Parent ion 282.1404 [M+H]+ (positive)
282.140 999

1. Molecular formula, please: C17H16FN3
2. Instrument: Orbitrap ID-X
3. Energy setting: 20% (normalized)
